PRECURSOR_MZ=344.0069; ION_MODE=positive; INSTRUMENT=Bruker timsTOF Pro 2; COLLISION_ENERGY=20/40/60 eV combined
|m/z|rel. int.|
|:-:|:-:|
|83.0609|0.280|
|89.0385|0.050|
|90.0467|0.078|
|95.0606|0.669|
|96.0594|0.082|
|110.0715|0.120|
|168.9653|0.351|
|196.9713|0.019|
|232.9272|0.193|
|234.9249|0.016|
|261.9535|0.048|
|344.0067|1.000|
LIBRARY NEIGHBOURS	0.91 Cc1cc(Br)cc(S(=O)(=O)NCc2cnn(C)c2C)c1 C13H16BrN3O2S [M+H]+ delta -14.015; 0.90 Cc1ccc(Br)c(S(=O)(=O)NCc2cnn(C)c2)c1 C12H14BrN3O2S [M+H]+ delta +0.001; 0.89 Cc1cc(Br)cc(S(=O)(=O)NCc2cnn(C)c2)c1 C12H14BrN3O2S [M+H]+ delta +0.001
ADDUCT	[M+H]+
NEUTRAL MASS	342.9990
FORMULA	C12H14BrN3O2S
SMILES	c1cc(Br)cc(C)c1S(=O)(=O)NCc1cnn(C)c1
NAME	4-bromo-2-methyl-N-[(1-methyl-1H-pyrazol-4-yl)methyl]benzene-1-sulfonamide
